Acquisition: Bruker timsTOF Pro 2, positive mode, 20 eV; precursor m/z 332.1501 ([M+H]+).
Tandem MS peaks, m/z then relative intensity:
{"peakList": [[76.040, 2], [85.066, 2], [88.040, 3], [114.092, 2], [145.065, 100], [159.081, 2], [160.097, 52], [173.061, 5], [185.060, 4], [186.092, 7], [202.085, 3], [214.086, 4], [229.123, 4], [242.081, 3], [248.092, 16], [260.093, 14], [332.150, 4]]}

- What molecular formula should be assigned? C18H21NO5
- Structural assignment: CC(C(=O)N(CC(=O)O)C1CCOCC1)c1cc2ccccc2o1
- Name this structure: 2-[2-(1-benzofuran-2-yl)-N-(oxan-4-yl)propanamido]acetic acid
